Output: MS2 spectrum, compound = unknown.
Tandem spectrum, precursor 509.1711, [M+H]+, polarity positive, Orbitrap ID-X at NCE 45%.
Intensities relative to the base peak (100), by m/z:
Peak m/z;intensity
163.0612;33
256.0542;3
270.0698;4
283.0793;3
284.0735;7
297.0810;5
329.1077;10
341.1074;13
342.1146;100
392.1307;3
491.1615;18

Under [M+H]+, neutral M equals 509.1711 - 1.0073 = 508.1638 Da.
Candidates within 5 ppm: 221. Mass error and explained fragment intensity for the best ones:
C23H38ClO4PS2 +0.1 ppm, 94%
C24H38Cl2O3S2 -0.2 ppm, 94%
C23H24N8O4S -0.6 ppm, 100%
C23H29F5N2OS2 -0.6 ppm, 97%
C15H28N10O6S2 +0.7 ppm, 94%
Scoring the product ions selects C23H24N8O4S (mass error -0.6 ppm, RDBE 16).
What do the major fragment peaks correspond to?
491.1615 C23H23N8O3S+, loss of water (H2O)
341.1074 C17H17N4O2S+, loss of C6H8N4O2
329.1077 C16H17N4O2S+, loss of C7H8N4O2
297.0810 C15H13N4OS+, loss of C8H12N4O3
270.0698 C14H12N3OS+, loss of C9H13N5O3
163.0612 C7H7N4O+, loss of C16H18N4O3S
For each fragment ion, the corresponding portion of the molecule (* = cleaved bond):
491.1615 *NC(=O)c1cnc(N(C)Cc2cc3nc(-c4ccc(OC)nc4)nc(N4CCOCC4)c3s2)nc1
341.1074 *Cc1cc2nc(-c3ccc(OC)nc3)nc(N3CCOCC3)c2s1
329.1077 *c1cc2nc(-c3ccc(OC)nc3)nc(N3CCOCC3)c2s1
297.0810 *c1ccc(-c2nc(N3CCOCC3)c3sc(*)cc3n2)cn1
With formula C23H24N8O4S, the structure that explains the spectrum is COc1ccc(-c2nc(N3CCOCC3)c3sc(CN(C)c4ncc(C(=O)NO)cn4)cc3n2)cn1.
Assigned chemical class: Organoheterocyclic compounds > Diazines > Pyrimidines and pyrimidine derivatives
